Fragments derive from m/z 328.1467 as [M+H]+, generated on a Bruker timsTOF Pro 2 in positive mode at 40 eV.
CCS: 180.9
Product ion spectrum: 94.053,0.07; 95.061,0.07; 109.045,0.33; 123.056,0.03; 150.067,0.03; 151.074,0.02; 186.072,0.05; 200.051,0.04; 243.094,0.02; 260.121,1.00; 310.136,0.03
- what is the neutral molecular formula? C18H18FN3O2
- Top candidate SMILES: CN(Cc1ccccc1F)C(=O)c1ccnc(NC(=O)C2CC2)c1
